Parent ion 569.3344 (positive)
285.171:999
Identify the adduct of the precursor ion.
[2M+H]+
Determine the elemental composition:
C16H20N4O
Instrument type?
Bruker timsTOF Pro 2
Collision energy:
20 eV
CCS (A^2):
241.5
